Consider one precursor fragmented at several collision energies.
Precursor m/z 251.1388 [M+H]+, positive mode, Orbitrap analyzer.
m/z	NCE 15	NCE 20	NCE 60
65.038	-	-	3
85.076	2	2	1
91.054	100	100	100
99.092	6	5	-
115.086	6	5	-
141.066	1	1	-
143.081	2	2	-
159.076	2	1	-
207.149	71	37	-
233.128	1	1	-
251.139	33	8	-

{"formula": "C13H18N2O3", "smiles": "O=C(OCc1ccccc1)N1CCNCC1CO"}
